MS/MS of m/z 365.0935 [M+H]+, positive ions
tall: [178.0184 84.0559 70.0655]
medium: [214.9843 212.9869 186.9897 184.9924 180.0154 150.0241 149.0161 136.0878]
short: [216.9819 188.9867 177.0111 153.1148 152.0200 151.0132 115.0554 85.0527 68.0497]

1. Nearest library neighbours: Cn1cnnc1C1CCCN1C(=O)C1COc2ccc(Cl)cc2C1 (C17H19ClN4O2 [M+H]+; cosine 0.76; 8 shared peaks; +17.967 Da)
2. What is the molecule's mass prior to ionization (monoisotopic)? 364.0858
3. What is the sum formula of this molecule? C17H18Cl2N4O
4. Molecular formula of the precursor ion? C17H19Cl2N4O+
5. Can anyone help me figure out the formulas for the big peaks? 212.9869 C10H7Cl2O+; 184.9924 C9H7Cl2+; 177.0111 C10H6ClO+; 150.0241 C9H7Cl+; 149.0161 C9H6Cl+; 136.0878 C7H10N3+; 84.0559 C3H6N3+; 70.0655 C4H8N+
6. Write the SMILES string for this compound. Cn1cnnc1C1CCCN1C(=O)C1CC1c1cc(Cl)cc(Cl)c1
7. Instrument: Bruker timsTOF Pro 2
8. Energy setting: 40 eV
9. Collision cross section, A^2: 193.9
